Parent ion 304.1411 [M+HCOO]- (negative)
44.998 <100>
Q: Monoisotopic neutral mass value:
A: 259.1433
Q: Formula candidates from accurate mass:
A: C13H25NS2 (+0.2 ppm), C13H17N5O (-1.6 ppm), C8H17F4N5 (+3.4 ppm), C12H21NO5 (+3.6 ppm)
Q: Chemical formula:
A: C13H17N5O
Q: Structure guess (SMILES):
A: Cc1nn(C)c(C)c1NC(=O)NCc1cccnc1
Q: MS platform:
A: Orbitrap ID-X
Q: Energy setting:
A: NCE 60%
